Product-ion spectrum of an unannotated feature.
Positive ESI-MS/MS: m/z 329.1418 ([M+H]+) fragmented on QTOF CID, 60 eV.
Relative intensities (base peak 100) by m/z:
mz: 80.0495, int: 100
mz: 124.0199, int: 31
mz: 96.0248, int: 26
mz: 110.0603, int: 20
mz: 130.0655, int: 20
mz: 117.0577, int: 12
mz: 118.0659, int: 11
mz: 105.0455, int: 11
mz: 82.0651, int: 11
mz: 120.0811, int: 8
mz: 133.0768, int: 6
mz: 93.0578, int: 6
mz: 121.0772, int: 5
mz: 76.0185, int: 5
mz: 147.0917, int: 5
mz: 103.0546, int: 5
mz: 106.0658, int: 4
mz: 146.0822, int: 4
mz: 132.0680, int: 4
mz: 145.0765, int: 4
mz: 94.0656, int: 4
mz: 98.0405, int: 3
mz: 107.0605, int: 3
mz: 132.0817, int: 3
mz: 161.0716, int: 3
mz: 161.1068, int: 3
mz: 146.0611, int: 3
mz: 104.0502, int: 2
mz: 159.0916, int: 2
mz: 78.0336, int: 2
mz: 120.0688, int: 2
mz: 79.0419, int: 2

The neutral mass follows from [M+H]+ as 329.1418 - 1.0073 = 328.1345 Da.
10 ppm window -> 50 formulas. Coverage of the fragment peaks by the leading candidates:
C14H18F2N4O3 -0.5 ppm, 100%
C10H17FN10S +0.9 ppm, 100%
C17H17FN4O2 +3.0 ppm, 100%
In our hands C17H17FN4O2 and C14H18F2N4O3 covered the product ions equally; we went with C17H17FN4O2 (+3.0 ppm, RDBE 11).
Reading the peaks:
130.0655 C9H8N+, loss of C8H10FN3O2
124.0199 C6H3FNO+, loss of C11H15N3O
110.0603 C6H8NO+, loss of C11H10FN3O
96.0248 C5H3FN+, loss of C12H15N3O2
80.0495 C5H6N+, loss of C12H12FN3O2
Which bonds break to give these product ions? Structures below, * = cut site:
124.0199 *C(=O)c1ccncc1F
110.0603 *CC1CC(=O)N(C)C1*
96.0248 *c1ccncc1F
80.0495 *c1ccncc1
Compound: 3-fluoro-N-{[(2R,3S)-1-methyl-5-oxo-2-(pyridin-4-yl)pyrrolidin-3-yl]methyl}pyridine-4-carboxamide. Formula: C17H17FN4O2. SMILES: CN1C(=O)CC(CNC(=O)c2ccncc2F)C1c1ccncc1.
